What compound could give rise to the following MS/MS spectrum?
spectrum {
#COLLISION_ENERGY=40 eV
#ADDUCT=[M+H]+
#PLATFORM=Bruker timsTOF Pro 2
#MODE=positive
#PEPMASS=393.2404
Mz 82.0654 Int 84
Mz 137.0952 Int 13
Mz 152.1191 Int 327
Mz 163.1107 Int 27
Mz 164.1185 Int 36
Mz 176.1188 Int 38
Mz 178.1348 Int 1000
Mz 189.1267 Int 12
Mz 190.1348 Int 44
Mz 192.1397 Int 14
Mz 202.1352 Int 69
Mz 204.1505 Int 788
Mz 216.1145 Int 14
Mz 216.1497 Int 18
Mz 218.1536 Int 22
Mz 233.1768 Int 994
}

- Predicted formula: C22H28N6O
- Give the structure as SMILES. N1(c2nc(C)cc(C(C)C)n2)CCN(Cc2nc3ccccc3c(=O)n2C)CC1
